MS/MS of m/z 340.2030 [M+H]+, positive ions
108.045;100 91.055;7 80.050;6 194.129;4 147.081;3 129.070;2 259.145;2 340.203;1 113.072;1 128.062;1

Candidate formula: C20H25N3O2. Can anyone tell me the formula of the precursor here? C20H26N3O2+. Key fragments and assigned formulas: 194.129 C10H16N3O+, 108.045 C6H6NO+, 91.055 C7H7+, 80.050 C5H6N+. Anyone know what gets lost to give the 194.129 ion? C10H10O. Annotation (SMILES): Cn1cccc1C(=O)N1CCN(C(=O)CCCc2ccccc2)CC1. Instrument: Bruker timsTOF Pro 2. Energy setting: stepped 20/40/60 eV. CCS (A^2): 185.0.
